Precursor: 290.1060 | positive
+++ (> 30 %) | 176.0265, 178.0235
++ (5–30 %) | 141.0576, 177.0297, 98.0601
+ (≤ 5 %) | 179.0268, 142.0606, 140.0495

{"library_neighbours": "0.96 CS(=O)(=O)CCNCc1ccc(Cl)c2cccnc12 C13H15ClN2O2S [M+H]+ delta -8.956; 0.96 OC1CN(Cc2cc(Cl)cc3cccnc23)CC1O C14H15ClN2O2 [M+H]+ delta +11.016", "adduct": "[M+H]+", "formula": "C15H16ClN3O", "smiles": "c12ncccc1c(Cl)ccc2CNC1CC(=O)N(C)C1", "name": "4-{[(5-chloroquinolin-8-yl)methyl]amino}-1-methylpyrrolidin-2-one", "instrument": "Bruker timsTOF Pro 2", "collision_energy": "40 eV", "ccs": "161.5"}
